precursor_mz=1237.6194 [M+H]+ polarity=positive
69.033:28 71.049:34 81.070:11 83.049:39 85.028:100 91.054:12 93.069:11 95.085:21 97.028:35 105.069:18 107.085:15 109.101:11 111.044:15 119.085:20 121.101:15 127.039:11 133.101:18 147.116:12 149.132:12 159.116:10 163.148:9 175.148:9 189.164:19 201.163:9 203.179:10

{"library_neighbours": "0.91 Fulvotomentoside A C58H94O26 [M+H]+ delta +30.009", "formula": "C59H96O27", "fragments": "127.039 C6H7O3+, 97.028 C5H5O2+, 85.028 C4H5O2+, 81.070 C6H9+, 71.049 C4H7O+, 69.033 C4H5O+", "rdbe": "12", "name": "Macranthoidin A", "smiles": "CC1OC(OC2C(OC3CCC4(C)C(CCC5(C)C4CC=C4C6CC(C)(C)CCC6(C(=O)OC6OC(COC7OC(CO)C(O)C(O)C7O)C(O)C(O)C6O)CCC45C)C3(C)CO)OCC(O)C2O)C(O)C(OC2OC(CO)C(O)C(O)C2O)C1O", "instrument": "Orbitrap ID-X", "collision_energy": "NCE 60%"}
